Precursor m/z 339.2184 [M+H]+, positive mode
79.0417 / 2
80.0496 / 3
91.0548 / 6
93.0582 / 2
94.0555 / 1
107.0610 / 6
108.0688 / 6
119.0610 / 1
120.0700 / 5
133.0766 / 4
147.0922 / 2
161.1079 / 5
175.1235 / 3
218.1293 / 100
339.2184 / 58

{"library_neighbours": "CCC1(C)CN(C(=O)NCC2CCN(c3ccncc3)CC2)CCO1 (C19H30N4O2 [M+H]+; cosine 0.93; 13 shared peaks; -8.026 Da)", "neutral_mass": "338.2107", "candidate_formulas": "C12H28ClFN8 (+0.5 ppm), C20H26N4O (+1.4 ppm), C10H24F2N10O (+2.5 ppm), C16H34O5S (-4.6 ppm); 26 CHNOPSFCl formulas within 10 ppm", "formula": "C20H26N4O", "fragments": "218.1293 C12H16N3O+; 175.1235 C11H15N2+; 161.1079 C10H13N2+; 133.0766 C8H9N2+; 120.0700 C7H8N2+; 108.0688 C6H8N2+; 107.0610 C6H7N2+; 91.0548 C7H7+", "smiles": "CN(Cc1ccccc1)C(=O)NCC1CCN(c2ccncc2)CC1", "instrument": "Bruker timsTOF Pro 2", "collision_energy": "stepped 20/40/60 eV", "ccs": "187.2"}
